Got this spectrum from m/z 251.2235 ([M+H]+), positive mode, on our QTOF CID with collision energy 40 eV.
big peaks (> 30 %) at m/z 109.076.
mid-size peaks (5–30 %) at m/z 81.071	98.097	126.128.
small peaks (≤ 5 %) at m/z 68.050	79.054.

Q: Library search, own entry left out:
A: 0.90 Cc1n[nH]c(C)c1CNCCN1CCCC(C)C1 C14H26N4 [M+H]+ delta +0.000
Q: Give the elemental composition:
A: C14H26N4
Q: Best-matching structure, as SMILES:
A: Cc1n[nH]c(C)c1CNCC1(N(C)C)CCCC1
